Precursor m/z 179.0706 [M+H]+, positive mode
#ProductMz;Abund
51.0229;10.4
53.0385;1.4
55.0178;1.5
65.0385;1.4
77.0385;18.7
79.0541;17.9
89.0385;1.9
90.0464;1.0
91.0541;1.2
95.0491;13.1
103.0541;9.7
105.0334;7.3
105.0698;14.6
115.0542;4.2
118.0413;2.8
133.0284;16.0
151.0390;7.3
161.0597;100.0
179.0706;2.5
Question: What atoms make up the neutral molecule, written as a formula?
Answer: C10H10O3
Question: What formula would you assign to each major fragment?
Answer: 161.0597 C10H9O2+; 151.0390 C8H7O3+; 133.0284 C8H5O2+; 105.0698 C8H9+; 103.0541 C8H7+; 95.0491 C6H7O+; 79.0541 C6H7+; 77.0385 C6H5+
Question: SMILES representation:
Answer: CC1COc2c(C(=O)O)cccc21
Question: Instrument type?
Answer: Orbitrap ID-X, MSn scans merged into one pseudo-MS2
Question: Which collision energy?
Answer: merged NCE 15/20/40/60
